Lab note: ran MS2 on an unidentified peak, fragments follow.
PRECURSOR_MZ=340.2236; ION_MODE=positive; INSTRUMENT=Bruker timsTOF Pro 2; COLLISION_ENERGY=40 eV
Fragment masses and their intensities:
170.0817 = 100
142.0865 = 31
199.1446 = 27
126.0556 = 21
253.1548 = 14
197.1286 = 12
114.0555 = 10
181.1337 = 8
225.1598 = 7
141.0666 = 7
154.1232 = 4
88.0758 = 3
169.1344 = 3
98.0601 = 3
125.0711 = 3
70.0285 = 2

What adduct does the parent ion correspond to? [M+H]+
Best-fit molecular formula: C17H29N3O4
Annotated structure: C1CN(C(=O)CCC(=O)N2CCOCC2)C(C)C(=O)N1CC(C)C
